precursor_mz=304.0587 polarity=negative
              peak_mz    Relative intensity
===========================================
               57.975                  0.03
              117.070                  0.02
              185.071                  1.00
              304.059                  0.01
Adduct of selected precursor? [M-H]-
Give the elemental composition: C14H15N3OS2
Structural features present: amide; thioether; benzene ring
Structure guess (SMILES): CCSc1nnc(NC(=O)C2CC2c2ccccc2)s1
Instrument: Orbitrap ID-X
CE: NCE 30
